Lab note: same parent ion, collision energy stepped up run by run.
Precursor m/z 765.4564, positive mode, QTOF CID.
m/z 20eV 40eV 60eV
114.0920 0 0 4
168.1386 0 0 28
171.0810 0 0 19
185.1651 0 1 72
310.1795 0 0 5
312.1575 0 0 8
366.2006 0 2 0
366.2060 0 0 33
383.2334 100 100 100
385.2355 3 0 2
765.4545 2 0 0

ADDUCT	[2M+H]+
FRAGMENTS	383.2334 C23H31N2O3+; 366.2060 C23H28NO3+; 185.1651 C10H21N2O+; 171.0810 C12H11O+; 168.1386 C10H18NO+
FORMULA	C23H30N2O3
NAME	1-[4-(4-aminooxan-2-yl)piperidin-1-yl]-2-(7-methoxynaphthalen-1-yl)ethan-1-one
SMILES	COc1ccc2cccc(CC(=O)N3CCC(C4CC(N)CCO4)CC3)c2c1
